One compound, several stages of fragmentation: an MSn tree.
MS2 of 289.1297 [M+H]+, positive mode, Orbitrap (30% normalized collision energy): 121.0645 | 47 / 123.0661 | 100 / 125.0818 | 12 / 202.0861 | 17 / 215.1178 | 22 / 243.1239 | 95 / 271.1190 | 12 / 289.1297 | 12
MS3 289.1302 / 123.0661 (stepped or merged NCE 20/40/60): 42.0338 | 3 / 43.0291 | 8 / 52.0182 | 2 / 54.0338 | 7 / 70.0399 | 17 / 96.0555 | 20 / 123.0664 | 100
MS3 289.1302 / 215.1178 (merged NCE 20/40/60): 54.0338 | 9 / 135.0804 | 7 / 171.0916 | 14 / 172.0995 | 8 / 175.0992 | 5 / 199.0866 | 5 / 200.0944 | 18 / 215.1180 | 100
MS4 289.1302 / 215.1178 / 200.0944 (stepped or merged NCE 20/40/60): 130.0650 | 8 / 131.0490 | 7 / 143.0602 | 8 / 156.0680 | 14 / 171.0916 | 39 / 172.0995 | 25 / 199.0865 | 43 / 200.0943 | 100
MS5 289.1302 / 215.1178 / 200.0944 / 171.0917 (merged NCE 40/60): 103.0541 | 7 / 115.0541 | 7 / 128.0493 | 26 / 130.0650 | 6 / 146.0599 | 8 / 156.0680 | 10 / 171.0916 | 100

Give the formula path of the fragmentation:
C14H17N4O3+, minus C9H10O3 gives C5H7N4+
FORMULA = C14H16N4O3
SMILES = n12cnnc1CN(C(=O)C(O)c1cccc(OC)c1)CC2
